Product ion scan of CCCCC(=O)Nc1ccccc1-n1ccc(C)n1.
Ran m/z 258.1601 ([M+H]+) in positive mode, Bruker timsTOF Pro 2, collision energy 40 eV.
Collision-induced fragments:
92.0503 / 36 [C6H6N+], 106.0658 / 3 [C7H8N+], 119.0612 / 4, 132.0689 / 16, 133.0767 / 100, 157.0766 / 11 [C10H9N2+], 174.1032 / 31 [C10H12N3+]
Ion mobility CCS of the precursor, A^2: 159.3
